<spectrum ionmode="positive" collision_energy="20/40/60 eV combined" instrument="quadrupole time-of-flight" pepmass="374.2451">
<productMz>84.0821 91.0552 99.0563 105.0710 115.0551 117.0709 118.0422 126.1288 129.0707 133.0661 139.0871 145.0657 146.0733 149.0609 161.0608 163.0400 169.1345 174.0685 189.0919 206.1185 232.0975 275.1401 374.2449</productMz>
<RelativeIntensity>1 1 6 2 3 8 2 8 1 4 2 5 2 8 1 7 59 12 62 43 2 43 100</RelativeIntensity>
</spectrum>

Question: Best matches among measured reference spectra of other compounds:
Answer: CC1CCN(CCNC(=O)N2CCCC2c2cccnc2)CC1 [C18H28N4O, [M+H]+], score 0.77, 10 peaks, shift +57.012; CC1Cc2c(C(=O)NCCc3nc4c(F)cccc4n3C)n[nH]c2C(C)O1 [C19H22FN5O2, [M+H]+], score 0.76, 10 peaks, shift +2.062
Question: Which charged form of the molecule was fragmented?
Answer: [M+H]+
Question: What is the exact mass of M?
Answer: 373.2365
Question: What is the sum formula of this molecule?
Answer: C21H31N3O3
Question: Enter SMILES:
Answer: C1COc2cccc(C3CCCN3C(=O)NCCN3CCC(C)CC3)c2O1
